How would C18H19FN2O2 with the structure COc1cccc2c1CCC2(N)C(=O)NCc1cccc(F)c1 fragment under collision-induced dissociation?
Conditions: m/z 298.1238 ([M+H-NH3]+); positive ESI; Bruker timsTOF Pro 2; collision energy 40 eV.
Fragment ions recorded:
abundant (30-100%): 109.0460. less abundant (5-30%): 83.0302,104.0626,115.0545,145.0658. low abundance (0-5%): 91.0546,107.0490,117.0703,132.0581,147.0806.
